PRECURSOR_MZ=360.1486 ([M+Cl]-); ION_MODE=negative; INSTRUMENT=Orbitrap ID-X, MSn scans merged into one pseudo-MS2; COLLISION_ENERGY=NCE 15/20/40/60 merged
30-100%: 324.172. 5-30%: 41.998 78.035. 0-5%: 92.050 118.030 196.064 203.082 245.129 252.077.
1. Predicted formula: C19H23N3O2
2. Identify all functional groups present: amide, benzene ring, pyridine
3. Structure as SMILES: CCCN(CCC)C(=O)c1ccc(NC(=O)c2ccncc2)cc1
4. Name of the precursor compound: N-{4-[(dipropylamino)carbonyl]phenyl}isonicotinamide
